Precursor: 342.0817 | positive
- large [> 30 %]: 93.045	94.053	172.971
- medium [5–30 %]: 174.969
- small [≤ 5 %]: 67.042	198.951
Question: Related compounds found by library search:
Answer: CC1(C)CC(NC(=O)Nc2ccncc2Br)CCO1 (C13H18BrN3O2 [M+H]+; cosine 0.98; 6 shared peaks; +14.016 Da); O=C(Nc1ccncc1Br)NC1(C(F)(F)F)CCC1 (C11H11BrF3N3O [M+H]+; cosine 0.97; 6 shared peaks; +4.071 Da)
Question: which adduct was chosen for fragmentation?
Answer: [M+H]+
Question: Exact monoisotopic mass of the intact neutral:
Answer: 341.0739
Question: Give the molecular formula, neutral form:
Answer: C14H20BrN3O2
Question: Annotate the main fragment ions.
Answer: 172.971 C5H6BrN2+, 94.053 C5H6N2+, 93.045 C5H5N2+
Question: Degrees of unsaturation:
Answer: 6
Question: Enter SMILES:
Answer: CC1(C)CC(NC(=O)Nc2ccncc2Br)C(C)(C)O1
Question: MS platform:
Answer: Bruker timsTOF Pro 2
Question: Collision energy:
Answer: 60 eV
Question: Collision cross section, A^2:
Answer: 179.9
